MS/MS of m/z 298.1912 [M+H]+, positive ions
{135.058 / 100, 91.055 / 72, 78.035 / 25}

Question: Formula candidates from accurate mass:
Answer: C18H23N3O (-0.6 ppm), C10H27N5O3S (+1.6 ppm), C11H20FN9 (+4.6 ppm), C17H28ClNO (-6.8 ppm), C11H28N3O4P (+7.3 ppm); 14 CHNOPSFCl formulas within 10 ppm
Question: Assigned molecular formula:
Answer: C18H23N3O
Question: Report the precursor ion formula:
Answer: C18H24N3O+
Question: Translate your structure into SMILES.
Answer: CC(C)C(c1ccccc1)N(C)C(=O)c1cn2c(n1)CCC2
Question: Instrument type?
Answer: Bruker timsTOF Pro 2
Question: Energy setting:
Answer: 40 eV
Question: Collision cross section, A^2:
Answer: 255.9
